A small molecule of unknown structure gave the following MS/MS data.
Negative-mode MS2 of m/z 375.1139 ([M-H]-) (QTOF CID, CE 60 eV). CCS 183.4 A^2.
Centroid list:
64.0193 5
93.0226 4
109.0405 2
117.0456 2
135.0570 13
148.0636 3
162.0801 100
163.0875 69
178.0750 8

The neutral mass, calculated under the [M-H]- assumption, is 375.1139 + 1.0073 = 376.1212 Da.
Taking C17H20N4O4S from the 129 candidates at 10 ppm (+1.7 ppm error, RDBE 10).
What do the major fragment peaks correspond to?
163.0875 C9H11N2O-, loss of C8H8N2O3S
162.0801 C9H10N2O-, loss of C8H9N2O3S
135.0570 C7H7N2O-, loss of C10H12N2O3S
64.0193 C4H2N-, loss of C13H17N3O4S
The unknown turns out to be 2-{4-[5-(pyrrolidine-1-carbonyl)-1H-pyrrole-3-sulfonamido]phenyl}acetamide; its formula is C17H20N4O4S and its SMILES is C1CCCN1C(=O)c1cc(S(=O)(=O)Nc2ccc(CC(N)=O)cc2)c[nH]1.
